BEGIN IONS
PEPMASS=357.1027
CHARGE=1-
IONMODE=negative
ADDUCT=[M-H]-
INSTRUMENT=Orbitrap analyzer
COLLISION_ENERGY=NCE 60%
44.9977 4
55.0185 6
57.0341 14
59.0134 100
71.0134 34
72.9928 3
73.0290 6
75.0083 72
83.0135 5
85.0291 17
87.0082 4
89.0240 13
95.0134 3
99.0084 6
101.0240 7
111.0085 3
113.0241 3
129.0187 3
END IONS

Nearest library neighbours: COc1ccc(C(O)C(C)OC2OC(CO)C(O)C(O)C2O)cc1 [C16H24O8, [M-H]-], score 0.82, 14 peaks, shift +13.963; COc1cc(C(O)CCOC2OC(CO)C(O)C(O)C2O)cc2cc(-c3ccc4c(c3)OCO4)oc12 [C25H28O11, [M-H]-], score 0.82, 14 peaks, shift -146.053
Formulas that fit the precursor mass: C12H21F2N2O6P (-1.5 ppm), C12H22O12 (-3.2 ppm), C10H21ClFN6O3P (+4.0 ppm), C17H21ClF2N2S (+5.0 ppm); 51 CHNOPSFCl formulas within 5 ppm
What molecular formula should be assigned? C12H22O12
Give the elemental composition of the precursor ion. C12H21O12-
Assign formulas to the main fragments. 101.0240 C4H5O3-; 89.0240 C3H5O3-; 85.0291 C4H5O2-; 75.0083 C2H3O3-; 73.0290 C3H5O2-; 71.0134 C3H3O2-; 59.0134 C2H3O2-; 57.0341 C3H5O-
m/z 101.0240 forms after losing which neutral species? C8H16O9
Substructures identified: carboxylic acid, alcohol, glycoside
Name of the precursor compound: Lactobionic acid
Putative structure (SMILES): O=C(O)C(O)C(O)C(OC1OC(CO)C(O)C(O)C1O)C(O)CO
